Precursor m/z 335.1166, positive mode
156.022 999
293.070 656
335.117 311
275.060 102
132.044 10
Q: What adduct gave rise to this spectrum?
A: [M+H]+
Q: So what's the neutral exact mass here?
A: 334.1100
Q: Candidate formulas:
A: C10H25Cl2N4O2P (+0.3 ppm), C11H23FO8S (-1.3 ppm), C15H18N4O3S (-1.9 ppm), C9H17F3N4O6 (-2.1 ppm), C15H21ClF2N2S (+3.4 ppm); 37 CHNOPSFCl formulas within 5 ppm
Q: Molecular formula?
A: C15H18N4O3S
Q: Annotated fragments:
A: 293.070 C12H13N4O3S+, 275.060 C12H11N4O2S+, 156.022 C5H6N3OS+
Q: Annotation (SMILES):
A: CC(C)OC(=O)c1cccc(NC(=O)CSc2nncn2C)c1
Q: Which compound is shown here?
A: isopropyl 3-({[(4-methyl-4H-1,2,4-triazol-3-yl)sulfanyl]acetyl}amino)benzoate
Q: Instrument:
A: Orbitrap ID-X
Q: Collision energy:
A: NCE 20
